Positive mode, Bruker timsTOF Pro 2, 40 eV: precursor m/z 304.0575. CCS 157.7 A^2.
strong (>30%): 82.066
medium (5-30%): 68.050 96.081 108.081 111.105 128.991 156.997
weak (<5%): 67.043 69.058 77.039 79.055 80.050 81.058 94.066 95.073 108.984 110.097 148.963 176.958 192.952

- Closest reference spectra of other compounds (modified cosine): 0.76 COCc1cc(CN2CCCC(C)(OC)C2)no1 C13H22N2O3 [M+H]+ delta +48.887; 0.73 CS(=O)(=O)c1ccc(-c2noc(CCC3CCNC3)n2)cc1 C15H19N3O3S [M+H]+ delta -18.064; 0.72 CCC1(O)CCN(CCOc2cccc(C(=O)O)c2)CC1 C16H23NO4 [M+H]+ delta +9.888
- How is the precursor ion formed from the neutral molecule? [M+H-H2O]+
- Deduce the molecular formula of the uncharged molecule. C13H17ClFNO3S
- Write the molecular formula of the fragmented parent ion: C13H16ClFNO2S+
- For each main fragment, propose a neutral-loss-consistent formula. 128.991 C6H3ClF+; 108.081 C7H10N+; 96.081 C6H10N+; 82.066 C5H8N+; 68.050 C4H6N+
- Sum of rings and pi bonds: 5
- Which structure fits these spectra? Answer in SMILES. CC(C)(O)CN(C1CC1)S(=O)(=O)c1cccc(Cl)c1F
